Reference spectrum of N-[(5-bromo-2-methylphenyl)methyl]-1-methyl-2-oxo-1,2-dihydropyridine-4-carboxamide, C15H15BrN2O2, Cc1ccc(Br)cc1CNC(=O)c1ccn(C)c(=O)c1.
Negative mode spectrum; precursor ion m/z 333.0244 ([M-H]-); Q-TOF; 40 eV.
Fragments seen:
[78.920, 1000] [Br-] | [80.051, 270] [C5H6N-] | [108.046, 625] [C6H6NO-] | [151.051, 190] [C7H7N2O2-] | [195.977, 30] [C8H7BrN-] | [333.022, 24] [C15H14BrN2O2-]
